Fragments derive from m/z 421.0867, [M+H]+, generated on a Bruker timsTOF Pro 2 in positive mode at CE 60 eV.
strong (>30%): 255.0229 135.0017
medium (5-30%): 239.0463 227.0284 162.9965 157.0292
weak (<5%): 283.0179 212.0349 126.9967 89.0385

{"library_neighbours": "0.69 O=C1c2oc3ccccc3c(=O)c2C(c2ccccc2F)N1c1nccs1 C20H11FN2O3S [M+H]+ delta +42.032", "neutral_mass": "420.0780", "candidate_formulas": "C18H23F2O3PS2 (0.0 ppm), C22H16N2O5S (+3.4 ppm), C19H14F2N2O7 (+6.0 ppm), C12H18ClN8O5P (-7.6 ppm), C17H20Cl2F2N4S (+9.6 ppm); 285 CHNOPSFCl formulas within 10 ppm", "formula": "C22H16N2O5S", "groups": "lactam, phenol, benzene ring, thiazole", "smiles": "CCOc1cc(C2c3c(oc4ccccc4c3=O)C(=O)N2c2nccs2)ccc1O"}
